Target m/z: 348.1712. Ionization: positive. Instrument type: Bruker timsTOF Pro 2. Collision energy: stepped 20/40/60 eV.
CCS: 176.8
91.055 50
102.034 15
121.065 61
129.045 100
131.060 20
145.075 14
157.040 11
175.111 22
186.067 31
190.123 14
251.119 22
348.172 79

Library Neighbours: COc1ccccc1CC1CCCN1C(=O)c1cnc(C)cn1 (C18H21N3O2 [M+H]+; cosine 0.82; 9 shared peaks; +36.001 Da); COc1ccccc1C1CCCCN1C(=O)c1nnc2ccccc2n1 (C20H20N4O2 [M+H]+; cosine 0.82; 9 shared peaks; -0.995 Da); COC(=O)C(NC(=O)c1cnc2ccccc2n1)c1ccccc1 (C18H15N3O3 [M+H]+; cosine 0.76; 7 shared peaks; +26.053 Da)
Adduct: [M+H]+
Candidate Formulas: C21H21N3O2 (+1.6 ppm), C12H24F3N3O5 (-8.3 ppm), C9H27FN7O2PS (-8.5 ppm), C17H17N9 (+9.3 ppm); 51 CHNOPSFCl formulas within 10 ppm
Formula: C21H21N3O2
Fragments: 186.067 C10H8N3O+, 175.111 C12H15O+, 129.045 C8H5N2+, 121.065 C8H9O+, 91.055 C7H7+
Diagnostic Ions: 91.055 = benzyl/tropylium
Smiles: COc1ccccc1CC1CCCN1C(=O)c1cnc2ccccc2n1
